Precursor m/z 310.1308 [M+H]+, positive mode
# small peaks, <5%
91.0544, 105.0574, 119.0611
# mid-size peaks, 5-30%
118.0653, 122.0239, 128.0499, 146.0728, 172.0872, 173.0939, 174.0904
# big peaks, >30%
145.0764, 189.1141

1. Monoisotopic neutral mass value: 309.1226
2. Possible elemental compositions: C16H15N5O2 (+3.1 ppm), C11H21FN3O4P (-6.0 ppm), C7H18F3N5O5 (-8.0 ppm), C21H15N3 (-9.9 ppm); 32 CHNOPSFCl formulas within 10 ppm
3. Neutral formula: C16H15N5O2
4. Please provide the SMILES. n1cnn(-c2ccc(C(C)NC(=O)c3cccnc3O)cc2)c1
5. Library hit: 2-hydroxy-N-{1-[4-(1H-1,2,4-triazol-1-yl)phenyl]ethyl}pyridine-3-carboxamide
6. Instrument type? Bruker timsTOF Pro 2
7. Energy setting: 40 eV
8. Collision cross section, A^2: 185.7
